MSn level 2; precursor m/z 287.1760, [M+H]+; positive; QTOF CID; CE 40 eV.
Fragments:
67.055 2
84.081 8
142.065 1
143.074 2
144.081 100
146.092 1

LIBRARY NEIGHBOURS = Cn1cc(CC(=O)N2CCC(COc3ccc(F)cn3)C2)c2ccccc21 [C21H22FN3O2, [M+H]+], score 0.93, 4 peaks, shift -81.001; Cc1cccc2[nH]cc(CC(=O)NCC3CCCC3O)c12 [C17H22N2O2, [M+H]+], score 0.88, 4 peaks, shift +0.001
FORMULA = C17H22N2O2
PRECURSOR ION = C17H23N2O2+
SMILES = c1cc2c(CC(=O)NCC3(OC)CCC3)c[nH]c2cc1C
